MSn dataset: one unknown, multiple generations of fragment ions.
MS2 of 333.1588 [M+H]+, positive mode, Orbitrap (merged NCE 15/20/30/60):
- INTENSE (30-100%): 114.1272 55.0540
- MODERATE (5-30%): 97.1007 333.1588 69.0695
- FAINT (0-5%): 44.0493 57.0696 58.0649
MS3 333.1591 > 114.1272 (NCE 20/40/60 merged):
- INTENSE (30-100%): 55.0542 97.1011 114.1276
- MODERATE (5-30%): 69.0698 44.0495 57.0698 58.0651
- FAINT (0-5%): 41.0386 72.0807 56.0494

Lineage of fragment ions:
C13H25N4O4S+ -(C6H9N3O4S)-> C7H16N+
1. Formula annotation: C13H24N4O4S
2. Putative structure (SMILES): CC(C)CC(C)(CN)NS(=O)(=O)c1cn(C)c(=O)n(C)c1=O
